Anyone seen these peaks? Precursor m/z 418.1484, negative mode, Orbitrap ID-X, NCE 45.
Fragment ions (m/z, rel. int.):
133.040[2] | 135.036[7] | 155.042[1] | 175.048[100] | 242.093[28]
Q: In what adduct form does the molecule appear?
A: [M-H]-
Q: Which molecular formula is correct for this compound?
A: C20H20F3N5O2
Q: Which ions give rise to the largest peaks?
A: 242.093 C13H12N3O2-, 175.048 C7H6F3N2-, 135.036 C7H4FN2-
Q: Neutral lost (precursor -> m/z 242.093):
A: C7H7F3N2
Q: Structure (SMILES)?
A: C1CCC(N(C)c2ncccc2C(F)(F)F)CN1C(=O)c1cc(-c2ccco2)[nH]n1
